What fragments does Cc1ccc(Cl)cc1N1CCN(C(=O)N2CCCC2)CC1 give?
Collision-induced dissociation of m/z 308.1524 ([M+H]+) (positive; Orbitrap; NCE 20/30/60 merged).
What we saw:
(55.054 460) (56.013 52) (70.065 24) (98.060 1000) (237.079 143) (308.152 491)
